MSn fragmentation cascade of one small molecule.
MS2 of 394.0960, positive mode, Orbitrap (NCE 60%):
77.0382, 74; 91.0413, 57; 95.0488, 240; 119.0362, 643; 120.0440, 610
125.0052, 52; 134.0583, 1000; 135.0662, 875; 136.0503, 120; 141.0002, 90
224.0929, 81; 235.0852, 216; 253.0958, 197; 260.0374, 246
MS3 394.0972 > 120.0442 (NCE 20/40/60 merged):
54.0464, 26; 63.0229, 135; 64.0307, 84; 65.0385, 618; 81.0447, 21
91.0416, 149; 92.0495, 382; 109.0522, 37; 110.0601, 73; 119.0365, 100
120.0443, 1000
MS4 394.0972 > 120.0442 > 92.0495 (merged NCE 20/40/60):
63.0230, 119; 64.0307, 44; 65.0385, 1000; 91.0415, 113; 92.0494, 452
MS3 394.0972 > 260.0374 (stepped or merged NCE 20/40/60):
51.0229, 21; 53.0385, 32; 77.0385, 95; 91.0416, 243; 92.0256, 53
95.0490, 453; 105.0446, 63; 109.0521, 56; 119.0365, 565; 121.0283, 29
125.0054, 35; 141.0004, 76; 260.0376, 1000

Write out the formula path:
C19H16N5O3S+ -(C12H10N4O2S)-> C7H6NO+ -(CO)-> C6H6N+
C19H16N5O3S+ -(C6H6N4)-> C13H10NO3S+
- Precursor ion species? [M+H]+
- Formula: C19H15N5O3S
- Proposed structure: O=C(Nc1nc2ccncc2[nH]1)c1ccc(NS(=O)(=O)c2ccccc2)cc1
